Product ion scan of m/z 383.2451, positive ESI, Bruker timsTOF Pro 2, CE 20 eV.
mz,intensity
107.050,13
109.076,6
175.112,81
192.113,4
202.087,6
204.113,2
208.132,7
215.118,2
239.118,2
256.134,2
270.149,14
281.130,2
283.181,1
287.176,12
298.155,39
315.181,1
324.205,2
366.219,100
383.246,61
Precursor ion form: [M+H]+. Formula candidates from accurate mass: C22H30N4O2 (+2.5 ppm), C19H34N4O2S (-6.3 ppm), C16H35FN4O3S (-9.3 ppm); 43 CHNOPSFCl formulas within 10 ppm. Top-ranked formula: C22H30N4O2. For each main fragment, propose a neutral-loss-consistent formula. 366.219 C22H28N3O2+, 298.155 C17H20N3O2+, 175.112 C12H15O+. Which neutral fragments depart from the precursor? H3N (ammonia) to 366.219. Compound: (5R,6S)-5-({[3-(cyclopentyloxy)phenyl]methyl}amino)-6-(1-ethyl-1H-pyrazol-4-yl)piperidin-2-one. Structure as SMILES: CCn1cc(C2NC(=O)CCC2NCc2cccc(OC3CCCC3)c2)cn1.
